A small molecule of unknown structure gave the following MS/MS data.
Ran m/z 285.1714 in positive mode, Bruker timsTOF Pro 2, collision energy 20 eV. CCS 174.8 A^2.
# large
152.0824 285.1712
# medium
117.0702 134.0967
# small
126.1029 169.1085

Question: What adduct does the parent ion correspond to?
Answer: [M+H]+
Question: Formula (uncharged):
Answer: C16H20N4O
Question: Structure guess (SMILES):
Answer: CCc1nn(C)cc1NC(=O)NC1Cc2ccccc2C1
